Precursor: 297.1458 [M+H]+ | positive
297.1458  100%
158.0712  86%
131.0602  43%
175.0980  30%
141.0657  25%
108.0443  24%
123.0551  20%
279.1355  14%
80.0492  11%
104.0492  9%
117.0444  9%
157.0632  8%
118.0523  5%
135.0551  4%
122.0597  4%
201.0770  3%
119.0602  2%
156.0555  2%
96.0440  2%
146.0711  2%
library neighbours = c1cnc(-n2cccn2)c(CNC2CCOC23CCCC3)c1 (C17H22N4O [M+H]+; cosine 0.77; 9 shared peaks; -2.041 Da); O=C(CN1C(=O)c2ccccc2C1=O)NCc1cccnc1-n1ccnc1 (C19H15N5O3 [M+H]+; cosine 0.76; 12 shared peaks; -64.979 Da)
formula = C15H16N6O
fragments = 175.0980 C9H11N4+; 158.0712 C9H8N3+; 108.0443 C6H6NO+
smiles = CCc1cc(C(=O)NCc2cccnc2-n2ccnc2)n[nH]1
instrument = Orbitrap ID-X
collision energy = merged NCE 20/45/60
